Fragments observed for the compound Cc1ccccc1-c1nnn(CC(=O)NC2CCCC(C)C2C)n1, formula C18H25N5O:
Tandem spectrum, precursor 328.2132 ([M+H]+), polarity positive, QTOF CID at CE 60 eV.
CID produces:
abundant (above 30% of base peak) at m/z 67.0544, 69.0700, 81.0700, 91.0542, 109.1015, 118.0649.
less abundant (5-30%) at m/z 79.0540, 117.0571.
Collision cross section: 189.4
